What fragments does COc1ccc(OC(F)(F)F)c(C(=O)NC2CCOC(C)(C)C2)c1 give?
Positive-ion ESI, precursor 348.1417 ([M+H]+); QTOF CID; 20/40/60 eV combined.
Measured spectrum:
95.0862 <52> [C7H11+]
113.0967 <24> [C7H13O+]
153.0353 <29>
196.0411 <37>
216.0478 <29>
219.0272 <95> [C9H6F3O3+]
236.0539 <100> [C9H9F3NO3+]
292.0801 <35> [C12H13F3NO4+]
